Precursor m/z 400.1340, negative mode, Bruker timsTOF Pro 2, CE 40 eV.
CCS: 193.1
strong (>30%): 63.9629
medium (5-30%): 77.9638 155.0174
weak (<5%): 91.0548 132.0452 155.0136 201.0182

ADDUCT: [M-H]-
NEUTRAL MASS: 401.1409
FORMULA: C20H23N3O4S
GROUPS: methoxy, sulfonamide, benzene ring, imidazole
SMILES: COc1cc(OC)cc(C(NS(=O)(=O)Cc2ccccc2)c2nccn2C)c1
NAME: N-[(3,5-dimethoxyphenyl)(1-methyl-1H-imidazol-2-yl)methyl]-1-phenylmethanesulfonamide
